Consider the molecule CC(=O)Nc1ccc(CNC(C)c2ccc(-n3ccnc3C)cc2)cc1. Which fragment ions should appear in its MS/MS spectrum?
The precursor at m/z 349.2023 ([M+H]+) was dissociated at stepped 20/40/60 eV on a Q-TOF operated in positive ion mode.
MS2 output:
≤ 5 %: 91.0549	106.0658	144.0813	200.1188
5–30 %: 118.0657	158.0844	159.0915
> 30 %: 185.1078	186.1052	349.2036
